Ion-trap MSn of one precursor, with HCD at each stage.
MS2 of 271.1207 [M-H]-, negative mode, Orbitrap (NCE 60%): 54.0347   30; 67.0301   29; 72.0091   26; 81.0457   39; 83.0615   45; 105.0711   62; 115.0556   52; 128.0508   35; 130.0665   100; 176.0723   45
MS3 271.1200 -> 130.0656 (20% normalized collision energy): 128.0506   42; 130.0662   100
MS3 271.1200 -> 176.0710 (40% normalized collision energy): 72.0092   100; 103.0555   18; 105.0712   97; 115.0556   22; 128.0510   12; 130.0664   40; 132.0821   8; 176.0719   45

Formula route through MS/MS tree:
C14H15N4O2- -(C5H7N3O2)-> C9H8N-
C14H15N4O2- -(C4H5N3)-> C10H10NO2-
formula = C14H16N4O2
smiles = Cn1cc(CN2Cc3ccccc3CC2C(=O)O)nn1
name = 2-[(1-methyl-1H-1,2,3-triazol-4-yl)methyl]-1,2,3,4-tetrahydroisoquinoline-3-carboxylic acid
